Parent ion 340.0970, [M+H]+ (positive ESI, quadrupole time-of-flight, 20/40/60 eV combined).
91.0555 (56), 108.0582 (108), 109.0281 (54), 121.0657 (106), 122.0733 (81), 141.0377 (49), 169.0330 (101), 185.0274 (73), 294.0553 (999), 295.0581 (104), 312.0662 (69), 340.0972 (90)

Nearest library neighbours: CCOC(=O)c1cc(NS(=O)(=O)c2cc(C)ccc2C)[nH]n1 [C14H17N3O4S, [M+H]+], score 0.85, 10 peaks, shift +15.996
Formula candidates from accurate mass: C11H15F6NO4 (-2.4 ppm), C14H17N3O5S (+2.5 ppm), C17H19F2NS2 (-8.8 ppm), C11H13N7O6 (-8.9 ppm), C10H10F5N7O (+8.9 ppm); 84 CHNOPSFCl formulas within 10 ppm
Predicted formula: C14H17N3O5S
Fragmentation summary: 294.0553 C12H12N3O4S+, 169.0330 C8H9O2S+, 121.0657 C8H9O+
Proposed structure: CCOC(=O)c1cc(NS(=O)(=O)c2ccc(OC)cc2C)[nH]n1
